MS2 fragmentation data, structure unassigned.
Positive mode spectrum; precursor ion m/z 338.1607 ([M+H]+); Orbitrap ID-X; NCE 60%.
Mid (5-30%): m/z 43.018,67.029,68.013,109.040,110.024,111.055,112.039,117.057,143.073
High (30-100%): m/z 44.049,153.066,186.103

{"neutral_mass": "337.1539", "precursor_ion": "C18H20N5O2+", "fragments": "186.103 C11H12N3+, 153.066 C7H9N2O2+, 111.055 C5H7N2O+, 67.029 C3H3N2+, 44.049 C2H6N+", "formula": "C18H19N5O2", "rdbe": "12", "groups": "amide, pyridine, pyrazole", "smiles": "Cc1oncc1C(=O)NCCn1nc(-c2ccccn2)cc1C1CC1"}
